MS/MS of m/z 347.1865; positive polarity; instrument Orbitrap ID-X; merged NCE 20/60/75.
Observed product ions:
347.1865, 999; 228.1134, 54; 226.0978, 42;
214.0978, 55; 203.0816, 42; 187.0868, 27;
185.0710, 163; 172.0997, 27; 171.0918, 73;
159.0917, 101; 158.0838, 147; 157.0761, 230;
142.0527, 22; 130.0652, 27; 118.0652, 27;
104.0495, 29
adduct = [M+H]+
formula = C21H22N4O
rdbe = 13
smiles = Cn1cc(-c2ccncc2)cc1C(=O)N1CCN(c2ccccc2)CC1
